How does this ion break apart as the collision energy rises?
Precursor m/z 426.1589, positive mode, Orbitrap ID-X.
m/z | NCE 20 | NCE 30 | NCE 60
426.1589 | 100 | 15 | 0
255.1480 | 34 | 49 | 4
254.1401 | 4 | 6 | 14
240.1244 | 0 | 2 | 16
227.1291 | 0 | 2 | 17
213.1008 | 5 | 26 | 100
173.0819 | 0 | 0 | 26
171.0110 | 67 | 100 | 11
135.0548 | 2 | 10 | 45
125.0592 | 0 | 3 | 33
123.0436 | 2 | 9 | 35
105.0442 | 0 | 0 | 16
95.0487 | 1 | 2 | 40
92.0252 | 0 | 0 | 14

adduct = [M+H]+
formula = C21H23N5O3S
smiles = c12ccccc1n1c(CC(C)C)nnc1c(N(C)S(=O)(=O)c1ccc(OC)cc1)n2
